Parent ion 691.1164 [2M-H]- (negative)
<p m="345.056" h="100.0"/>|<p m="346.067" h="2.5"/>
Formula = C16H14N2O5S
Precursor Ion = C32H27N4O10S2-
Instrument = Bruker timsTOF Pro 2
Collision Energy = 20 eV
Ccs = 239.6
